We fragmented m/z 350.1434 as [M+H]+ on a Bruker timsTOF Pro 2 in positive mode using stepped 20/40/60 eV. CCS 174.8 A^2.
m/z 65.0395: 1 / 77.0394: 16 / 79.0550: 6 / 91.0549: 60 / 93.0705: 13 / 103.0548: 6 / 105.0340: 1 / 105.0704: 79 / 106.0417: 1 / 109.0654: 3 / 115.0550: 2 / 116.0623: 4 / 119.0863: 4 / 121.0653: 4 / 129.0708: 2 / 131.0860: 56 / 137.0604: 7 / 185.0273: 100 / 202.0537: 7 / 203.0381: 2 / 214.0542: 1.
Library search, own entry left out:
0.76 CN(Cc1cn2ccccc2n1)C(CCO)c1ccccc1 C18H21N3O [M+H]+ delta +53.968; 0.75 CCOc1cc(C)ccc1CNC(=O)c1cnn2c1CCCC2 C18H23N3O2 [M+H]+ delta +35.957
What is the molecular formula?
C18H23NO4S
Top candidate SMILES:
COc1ccc(C)cc1S(=O)(=O)NC(CO)Cc1ccccc1C
